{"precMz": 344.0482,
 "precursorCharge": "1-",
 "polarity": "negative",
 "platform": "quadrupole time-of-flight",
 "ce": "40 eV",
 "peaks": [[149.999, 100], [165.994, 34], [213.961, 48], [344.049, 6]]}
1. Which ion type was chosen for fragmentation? [M-H]-
2. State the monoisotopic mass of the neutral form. 345.0550
3. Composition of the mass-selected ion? C13H15ClN3O4S-
4. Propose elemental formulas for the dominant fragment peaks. 213.961 C7H3ClN2O2S-
5. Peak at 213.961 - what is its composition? C7H3ClN2O2S-
6. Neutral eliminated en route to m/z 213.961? C6H12NO2
7. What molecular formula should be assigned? C13H16ClN3O4S
8. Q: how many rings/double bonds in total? 7
9. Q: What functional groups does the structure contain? alcohol, sulfonamide, pyridine, aryl chloride
10. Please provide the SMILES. C1COCC1(CO)N(C)S(=O)(=O)c1c[nH]c2ncc(Cl)cc12
11. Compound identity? 5-chloro-N-[3-(hydroxymethyl)oxolan-3-yl]-N-methyl-1H-pyrrolo[2,3-b]pyridine-3-sulfonamide
